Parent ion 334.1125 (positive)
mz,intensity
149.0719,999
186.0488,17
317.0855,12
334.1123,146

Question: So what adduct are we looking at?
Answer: [M+H]+
Question: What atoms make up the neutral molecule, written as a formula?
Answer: C17H17ClFN3O
Question: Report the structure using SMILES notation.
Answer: O=C(NC1CC1c1c(F)cccc1Cl)c1[nH]nc2c1CCCC2
Question: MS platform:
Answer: Bruker timsTOF Pro 2
Question: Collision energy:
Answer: 20 eV
Question: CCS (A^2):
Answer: 177.4
